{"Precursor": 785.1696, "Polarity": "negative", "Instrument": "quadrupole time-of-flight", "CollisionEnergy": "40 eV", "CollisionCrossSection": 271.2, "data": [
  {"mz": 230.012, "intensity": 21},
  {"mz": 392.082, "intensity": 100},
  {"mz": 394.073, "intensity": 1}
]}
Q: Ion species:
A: [2M-H]-
Q: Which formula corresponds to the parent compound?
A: C18H19NO7S
Q: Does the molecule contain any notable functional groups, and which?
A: carboxylic acid; ester; methoxy; sulfonamide; benzene ring
Q: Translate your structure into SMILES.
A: COC(=O)c1ccc(OC)c(S(=O)(=O)NCCc2ccc(C(=O)O)cc2)c1
